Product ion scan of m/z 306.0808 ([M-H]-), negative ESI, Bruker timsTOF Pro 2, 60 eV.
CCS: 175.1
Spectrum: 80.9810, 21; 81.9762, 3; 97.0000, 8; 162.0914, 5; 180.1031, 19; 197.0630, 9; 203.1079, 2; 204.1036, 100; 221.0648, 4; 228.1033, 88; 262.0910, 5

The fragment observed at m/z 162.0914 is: C10H12NO-
What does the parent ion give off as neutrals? CO2 (carbon dioxide) to 262.0910
Empirical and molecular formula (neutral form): C15H17NO4S
Determine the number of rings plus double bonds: 8
Key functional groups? carboxylic acid; amide; thiophene
Tentative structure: N(C(=O)C12CC3CC(CC(C3)O1)C2)c1cc(C(=O)O)cs1
Name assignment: 5-{2-oxatricyclo[3.3.1.1,3,7]decane-1-amido}thiophene-3-carboxylic acid
